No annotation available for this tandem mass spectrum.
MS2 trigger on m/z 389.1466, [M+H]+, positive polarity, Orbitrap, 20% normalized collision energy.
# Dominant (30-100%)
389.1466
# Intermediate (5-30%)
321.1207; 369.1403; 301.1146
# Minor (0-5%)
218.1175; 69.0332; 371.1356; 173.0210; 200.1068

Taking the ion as [M+H]+, the neutral mass is 389.1466 - 1.0073 = 388.1393 Da.
Mass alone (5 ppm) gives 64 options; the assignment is C21H19F3N2O2, error -1.4 ppm, RDBE 12.
Peak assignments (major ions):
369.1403 C21H19F2N2O2+, loss of hydrogen fluoride (FH)
321.1207 C17H16F3N2O+, loss of C4H4O
301.1146 C17H15F2N2O+, loss of C4H5FO
69.0332 C4H5O+, loss of C17H15F3N2O
Likely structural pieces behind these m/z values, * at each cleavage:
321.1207 *N1CCCc2ccc(NC(=O)c3ccc(C(F)(F)F)cc3)cc21
69.0332 *C(=O)C1CC1
What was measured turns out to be O=C(Nc1ccc2c(c1)N(C(=O)C1CC1)CCC2)c1ccc(C(F)(F)F)cc1, i.e. C21H19F3N2O2.
